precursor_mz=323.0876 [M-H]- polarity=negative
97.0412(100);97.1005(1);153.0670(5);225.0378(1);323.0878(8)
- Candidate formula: C15H17FN2O3S
- Formula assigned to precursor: C15H16FN2O3S-
- Fragment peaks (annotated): 153.0670 C7H9N2O2-; 97.0412 C4H5N2O-
- Name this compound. 2-{[(3-fluoro-4-methoxyphenyl)methyl]sulfanyl}-N-(3-methyl-1,2-oxazol-5-yl)propanamide
- Annotation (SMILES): COc1ccc(CSC(C)C(=O)Nc2cc(C)no2)cc1F
- Instrument: Bruker timsTOF Pro 2
- Energy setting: 20 eV
- Collision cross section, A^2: 177.1
